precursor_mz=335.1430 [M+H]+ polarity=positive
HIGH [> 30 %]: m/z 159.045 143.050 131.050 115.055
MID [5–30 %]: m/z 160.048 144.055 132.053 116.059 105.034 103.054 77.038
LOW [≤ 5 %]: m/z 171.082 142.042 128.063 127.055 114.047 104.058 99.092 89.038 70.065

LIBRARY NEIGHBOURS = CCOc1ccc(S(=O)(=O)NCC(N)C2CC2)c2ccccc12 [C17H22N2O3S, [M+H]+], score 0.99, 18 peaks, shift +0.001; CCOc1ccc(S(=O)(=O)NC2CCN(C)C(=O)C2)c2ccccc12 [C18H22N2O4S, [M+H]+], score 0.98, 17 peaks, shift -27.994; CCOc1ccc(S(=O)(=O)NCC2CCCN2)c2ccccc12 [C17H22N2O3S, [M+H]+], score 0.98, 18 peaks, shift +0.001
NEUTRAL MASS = 334.1351
CANDIDATE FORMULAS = C17H22N2O3S (+1.8 ppm), C14H20F2N2O5 (+5.1 ppm), C19H20F2O3 (-7.0 ppm), C9H19ClN10O2 (-7.1 ppm), C14H24Cl2N4O (+9.0 ppm); 63 CHNOPSFCl formulas within 10 ppm
FORMULA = C17H22N2O3S
SMILES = CCOc1ccc(S(=O)(=O)N2CCN(C)CC2)c2ccccc12
NAME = 1-[(4-ethoxynaphthalen-1-yl)sulfonyl]-4-methylpiperazine
INSTRUMENT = Bruker timsTOF Pro 2
COLLISION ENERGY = 60 eV
CCS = 179.9
